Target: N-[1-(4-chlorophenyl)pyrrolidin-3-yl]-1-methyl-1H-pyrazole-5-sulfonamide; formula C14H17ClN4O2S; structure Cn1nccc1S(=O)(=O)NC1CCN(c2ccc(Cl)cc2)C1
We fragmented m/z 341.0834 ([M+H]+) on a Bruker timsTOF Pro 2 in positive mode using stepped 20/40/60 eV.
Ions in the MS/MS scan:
**Dominant [>30%]** 125.0160 180.0582 196.0768 341.0838
**Intermediate [5-30%]** 111.0004 138.0115 140.0269 153.0348 154.0423 178.0427 179.0499 195.0693
CCS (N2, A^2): 176.5
